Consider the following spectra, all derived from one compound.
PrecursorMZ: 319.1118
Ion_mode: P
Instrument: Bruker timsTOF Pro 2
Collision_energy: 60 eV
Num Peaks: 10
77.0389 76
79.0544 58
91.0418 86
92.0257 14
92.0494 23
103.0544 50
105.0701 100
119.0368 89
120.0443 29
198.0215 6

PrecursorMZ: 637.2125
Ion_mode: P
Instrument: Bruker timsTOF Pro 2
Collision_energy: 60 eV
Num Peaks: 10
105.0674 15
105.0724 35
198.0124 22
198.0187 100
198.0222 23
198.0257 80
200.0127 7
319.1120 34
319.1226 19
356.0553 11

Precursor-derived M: 318.1045 from 319.1118 as [M+H]+; 318.1026 from 637.2125 as [2M+H]+.
FORMULA	C16H18N2O3S
FRAGMENTS	from the [2M+H]+ precursor, 198.0222 C8H8NO3S+
SMILES	CS(=O)(=O)Nc1ccc(C(=O)NCCc2ccccc2)cc1
